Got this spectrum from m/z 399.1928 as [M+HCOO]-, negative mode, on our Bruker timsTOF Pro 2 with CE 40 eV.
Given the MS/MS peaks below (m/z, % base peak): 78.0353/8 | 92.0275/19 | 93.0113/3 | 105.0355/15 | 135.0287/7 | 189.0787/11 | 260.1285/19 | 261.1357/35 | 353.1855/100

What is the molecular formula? C21H26N2O3. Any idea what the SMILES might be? CC(C)C1CC(NC(=O)c2cccc(OCc3cccnc3)c2)CCO1.
